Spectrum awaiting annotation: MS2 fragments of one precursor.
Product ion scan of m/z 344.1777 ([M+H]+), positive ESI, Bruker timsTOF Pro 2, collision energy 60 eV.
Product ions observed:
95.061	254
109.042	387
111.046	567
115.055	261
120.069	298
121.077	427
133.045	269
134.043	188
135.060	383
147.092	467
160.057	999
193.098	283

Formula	C19H22FN3O2
Smiles	Cn1ccnc1C1OCCCC1C(=O)N1CCc2cc(F)ccc2C1
